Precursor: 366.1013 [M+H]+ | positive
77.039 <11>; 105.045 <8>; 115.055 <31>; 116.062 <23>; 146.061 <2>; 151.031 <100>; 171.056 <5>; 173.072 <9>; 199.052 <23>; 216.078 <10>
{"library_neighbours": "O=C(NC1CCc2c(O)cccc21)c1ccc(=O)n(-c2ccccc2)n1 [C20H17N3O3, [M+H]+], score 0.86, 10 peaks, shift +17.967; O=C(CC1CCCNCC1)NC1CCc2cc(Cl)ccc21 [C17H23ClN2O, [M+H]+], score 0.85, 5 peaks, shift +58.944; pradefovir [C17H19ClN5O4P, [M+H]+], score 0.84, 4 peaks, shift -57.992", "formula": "C20H16ClN3O2", "fragments": "151.031 C9H8Cl+; 116.062 C9H8+; 115.055 C9H7+", "diagnostic_ions": "77.039 = phenyl", "smiles": "O=C(NC1CCc2c(Cl)cccc21)c1ccc(=O)n(-c2ccccc2)n1", "instrument": "Bruker timsTOF Pro 2", "collision_energy": "40 eV", "ccs": "191.7"}
